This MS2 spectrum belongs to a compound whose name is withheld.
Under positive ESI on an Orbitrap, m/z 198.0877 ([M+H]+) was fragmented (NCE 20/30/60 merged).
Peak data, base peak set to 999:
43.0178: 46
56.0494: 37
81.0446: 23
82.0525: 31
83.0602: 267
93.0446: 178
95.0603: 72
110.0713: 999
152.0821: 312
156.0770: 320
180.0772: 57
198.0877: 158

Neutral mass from [M+H]+: 198.0877 - 1.0073 = 197.0804 Da.
5 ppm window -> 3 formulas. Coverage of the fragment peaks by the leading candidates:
C8H11N3O3 +1.9 ppm, 100%
C6H13F2N3S +3.0 ppm, 14%
C5H12FN3O4 -3.9 ppm, 4%
m/z 152.0821 fits C8H11N3O3 (as C7H10N3O+) and rules out C6H13F2N3S.
With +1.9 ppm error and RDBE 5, C8H11N3O3 fits the fragments better than the alternatives.
Fragment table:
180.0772 C8H10N3O2+, loss of water (H2O)
156.0770 C6H10N3O2+, loss of ketene (C2H2O)
152.0821 C7H10N3O+, loss of formic acid (or H2O + CO) (CH2O2)
110.0713 C5H8N3+, loss of C3H4O3; histidine immonium
95.0603 C5H7N2+, loss of C3H5NO3
93.0446 C5H5N2+, loss of C3H7NO3
83.0602 C4H7N2+, loss of C4H5NO3
56.0494 C3H6N+, loss of C5H6N2O3
43.0178 C2H3O+, loss of C6H9N3O2
Biosynthetic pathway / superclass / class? Amino acids and Peptides / Small peptides / Dipeptides
Has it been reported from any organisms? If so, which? Caenorhabditis elegans
The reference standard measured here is N-Acetyl-L-histidine, C8H11N3O3, CC(=O)NC(Cc1cnc[nH]1)C(=O)O.
